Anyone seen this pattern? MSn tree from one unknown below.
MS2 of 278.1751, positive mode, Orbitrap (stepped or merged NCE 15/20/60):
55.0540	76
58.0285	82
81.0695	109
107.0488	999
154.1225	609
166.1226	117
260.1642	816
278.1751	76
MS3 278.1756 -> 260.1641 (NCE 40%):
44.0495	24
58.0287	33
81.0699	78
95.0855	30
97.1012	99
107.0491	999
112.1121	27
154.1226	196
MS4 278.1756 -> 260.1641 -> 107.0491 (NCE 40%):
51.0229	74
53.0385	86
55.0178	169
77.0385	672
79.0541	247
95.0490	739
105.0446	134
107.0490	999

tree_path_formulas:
C16H24NO3+ -(H2O)-> C16H22NO2+ -(C9H15NO)-> C7H7O+
{"adduct": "[M+H]+", "formula": "C16H23NO3", "smiles": "CN(Cc1ccc(O)cc1)C(=O)CC1(O)CCCCC1"}
